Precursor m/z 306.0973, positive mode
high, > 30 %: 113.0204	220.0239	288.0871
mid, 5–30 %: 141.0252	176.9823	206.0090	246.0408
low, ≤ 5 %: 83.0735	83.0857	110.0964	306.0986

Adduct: [M+H]+
Neutral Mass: 305.0897
Candidate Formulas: C13H17F2NO3S (+1.0 ppm), C9H21Cl2N3O4 (-2.9 ppm), C8H21ClFN5S2 (-3.5 ppm), C13H12FN5O3 (-7.8 ppm), C11H16F5NOS (+9.0 ppm); 46 CHNOPSFCl formulas within 10 ppm
Formula: C13H17F2NO3S
Fragments: 288.0871 C13H16F2NO2S+, 246.0408 C10H10F2NO2S+, 220.0239 C8H8F2NO2S+, 176.9823 C6H3F2O2S+, 113.0204 C6H3F2+
Neutral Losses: H2O (water) to 288.0871
Smiles: CC(O)C1CCCN(S(=O)(=O)c2cc(F)cc(F)c2)C1
Instrument: Bruker timsTOF Pro 2
Collision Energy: stepped 20/40/60 eV
Ccs: 158.2
